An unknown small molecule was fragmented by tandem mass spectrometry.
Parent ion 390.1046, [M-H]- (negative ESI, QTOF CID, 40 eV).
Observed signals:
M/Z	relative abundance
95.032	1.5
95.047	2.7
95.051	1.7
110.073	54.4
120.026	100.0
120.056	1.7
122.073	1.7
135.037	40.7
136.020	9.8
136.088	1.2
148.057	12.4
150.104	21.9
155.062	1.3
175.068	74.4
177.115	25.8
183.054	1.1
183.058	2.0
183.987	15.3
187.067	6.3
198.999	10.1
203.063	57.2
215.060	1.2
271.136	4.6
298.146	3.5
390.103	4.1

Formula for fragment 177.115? C9H13N4-. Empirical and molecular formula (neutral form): C17H18FN5O3S. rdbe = 11. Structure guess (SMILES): Cc1cc(N2CCCC(NS(=O)(=O)c3cccc(F)c3C#N)C2=O)n(C)n1. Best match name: 2-cyano-N-[1-(1,3-dimethyl-1H-pyrazol-5-yl)-2-oxopiperidin-3-yl]-3-fluorobenzene-1-sulfonamide.
